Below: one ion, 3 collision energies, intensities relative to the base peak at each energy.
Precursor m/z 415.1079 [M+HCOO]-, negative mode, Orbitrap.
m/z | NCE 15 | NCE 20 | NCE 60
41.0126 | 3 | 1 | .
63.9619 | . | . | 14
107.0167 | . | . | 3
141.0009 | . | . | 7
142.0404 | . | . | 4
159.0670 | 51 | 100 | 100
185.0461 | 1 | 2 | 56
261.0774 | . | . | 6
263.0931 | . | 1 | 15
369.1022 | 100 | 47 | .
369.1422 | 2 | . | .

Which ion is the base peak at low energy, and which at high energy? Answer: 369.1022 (C18H17N4O3S-) and 159.0670 (C8H7N4-), respectively.
FRAGMENTS: 369.1022 C18H17N4O3S-; 159.0670 C8H7N4-; 63.9619 O2S-
FORMULA: C18H18N4O3S
SMILES: CC(C)S(=O)(=O)c1ccccc1C(=O)Nc1cccc(-c2ncn[nH]2)c1
